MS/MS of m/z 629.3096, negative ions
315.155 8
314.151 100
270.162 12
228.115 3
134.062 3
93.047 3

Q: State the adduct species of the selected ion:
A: [2M-H]-
Q: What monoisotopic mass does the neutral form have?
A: 315.1583
Q: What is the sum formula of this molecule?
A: C17H21N3O3
Q: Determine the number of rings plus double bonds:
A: 9
Q: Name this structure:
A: 3-methyl-5-({1-[1-(propan-2-yl)-1H-pyrazol-4-yl]ethyl}carbamoyl)benzoic acid
Q: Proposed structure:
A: Cc1cc(C(=O)O)cc(C(=O)NC(C)c2cnn(C(C)C)c2)c1
Q: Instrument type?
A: Bruker timsTOF Pro 2
Q: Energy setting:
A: 40 eV
Q: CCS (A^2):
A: 254.6
